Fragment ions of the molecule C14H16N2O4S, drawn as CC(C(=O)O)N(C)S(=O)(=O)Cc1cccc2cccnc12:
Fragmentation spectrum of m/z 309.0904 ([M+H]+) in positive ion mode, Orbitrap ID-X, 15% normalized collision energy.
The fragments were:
strong (>30%): 206.0271 [C10H8NO2S+]
medium (5-30%): 142.0652 [C10H8N+] 160.0757
